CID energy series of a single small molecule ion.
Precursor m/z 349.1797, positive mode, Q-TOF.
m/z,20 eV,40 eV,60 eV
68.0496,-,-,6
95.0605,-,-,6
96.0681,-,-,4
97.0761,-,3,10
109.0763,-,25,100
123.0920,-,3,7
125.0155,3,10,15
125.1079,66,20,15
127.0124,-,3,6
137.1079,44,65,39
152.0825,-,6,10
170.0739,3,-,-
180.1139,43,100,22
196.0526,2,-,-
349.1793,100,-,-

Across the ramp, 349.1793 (C18H26ClN4O+) is the base peak at the low end and 109.0763 (C6H9N2+) at the high end.
Question: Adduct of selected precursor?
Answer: [M+H]+
Question: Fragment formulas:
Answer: 180.1139 C9H14N3O+; 152.0825 C7H10N3O+; 137.1079 C8H13N2+; 125.1079 C7H13N2+; 125.0155 C7H6Cl+; 109.0763 C6H9N2+
Question: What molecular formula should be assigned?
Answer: C18H25ClN4O
Question: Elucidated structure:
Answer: CCN(Cc1cccc(Cl)c1)C(=O)NCc1c(C)nn(CC)c1C
